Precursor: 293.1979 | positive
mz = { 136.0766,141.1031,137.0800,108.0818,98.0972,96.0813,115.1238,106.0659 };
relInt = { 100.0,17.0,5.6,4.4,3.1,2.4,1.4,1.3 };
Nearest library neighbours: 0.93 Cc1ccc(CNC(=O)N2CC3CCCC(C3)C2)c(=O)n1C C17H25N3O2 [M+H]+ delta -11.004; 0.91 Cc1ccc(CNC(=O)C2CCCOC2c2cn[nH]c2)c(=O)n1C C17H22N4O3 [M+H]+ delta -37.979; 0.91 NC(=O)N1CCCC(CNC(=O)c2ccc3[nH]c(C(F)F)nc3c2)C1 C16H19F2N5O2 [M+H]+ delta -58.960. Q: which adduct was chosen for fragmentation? [M+H]+. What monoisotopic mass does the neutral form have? 292.1899. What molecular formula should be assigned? C15H24N4O2. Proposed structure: Cc1ccc(CNC(=O)NCC2CCCNC2)c(=O)n1C. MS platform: Bruker timsTOF Pro 2. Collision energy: 40 eV. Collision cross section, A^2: 169.4.
